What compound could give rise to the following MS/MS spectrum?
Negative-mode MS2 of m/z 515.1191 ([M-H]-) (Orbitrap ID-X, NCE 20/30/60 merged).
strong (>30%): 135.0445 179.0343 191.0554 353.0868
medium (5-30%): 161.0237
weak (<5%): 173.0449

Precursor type [M-H]-; M(neutral) = 515.1191 + 1.0073 = 516.1264 Da.
Accurate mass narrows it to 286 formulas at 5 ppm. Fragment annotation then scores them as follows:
C15H22F2N6O12 0.0 ppm, 100%
C21H28F4O6S2 +0.1 ppm, 100%
C25H24O12 -0.8 ppm, 100%
Fragment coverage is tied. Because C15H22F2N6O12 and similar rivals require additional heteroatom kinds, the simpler C25H24O12 is chosen (-0.8 ppm; RDBE 14).
Identify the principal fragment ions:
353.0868 C16H17O9-, loss of a caffeoyl unit (C9H6O3)
191.0554 C7H11O6-, loss of C18H12O6; quinate
179.0343 C9H7O4-, loss of C16H16O8; caffeate
173.0449 C7H9O5-, loss of C18H14O7
161.0237 C9H5O3-, loss of C16H18O9
135.0445 C8H7O2-, loss of C17H16O10
Cleaved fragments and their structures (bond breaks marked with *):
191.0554 *OC1CC(O)(C(=O)O)CC(O*)C1O
Taken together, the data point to Dicaffeoylquinic acid (C25H24O12; c1(O)ccc(C=CC(=O)OC2CC(O)(C(=O)O)CC(OC(=O)C=Cc3ccc(O)c(O)c3)C2O)cc1O).
Positional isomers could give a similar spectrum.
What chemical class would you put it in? Alcohols and polyols
Taxonomic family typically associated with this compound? Asteraceae
